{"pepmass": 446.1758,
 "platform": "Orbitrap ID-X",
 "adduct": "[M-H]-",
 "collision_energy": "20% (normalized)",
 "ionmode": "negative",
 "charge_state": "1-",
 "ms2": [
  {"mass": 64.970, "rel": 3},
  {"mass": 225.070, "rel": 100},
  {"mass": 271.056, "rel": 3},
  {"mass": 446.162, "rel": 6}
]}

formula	C22H29N3O5S
fragments	225.070 C10H13N2O2S-
smiles	COc1ccc(CC(=O)NCCS(=O)(=O)N2CCN(c3ccccc3)CC2)cc1OC
